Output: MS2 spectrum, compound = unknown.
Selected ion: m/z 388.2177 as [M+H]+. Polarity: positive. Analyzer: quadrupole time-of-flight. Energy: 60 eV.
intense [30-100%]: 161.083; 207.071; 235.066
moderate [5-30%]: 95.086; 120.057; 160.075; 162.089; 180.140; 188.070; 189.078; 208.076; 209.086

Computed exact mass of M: 387.2093
Determine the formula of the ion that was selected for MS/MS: C20H30N5OS+
Main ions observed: 235.066 C10H11N4OS+, 207.071 C9H11N4S+, 161.083 C8H9N4+
Q: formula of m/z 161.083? C8H9N4+
If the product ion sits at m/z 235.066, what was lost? C10H19N
Which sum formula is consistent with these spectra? C20H29N5OS
How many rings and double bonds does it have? 9
Which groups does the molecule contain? amide, thioether, pyrrolidine, pyrimidine
Please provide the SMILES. CSc1nc2nc(C)c(CC(=O)N3CCC4(CCCCCC4)C3)c(C)n2n1
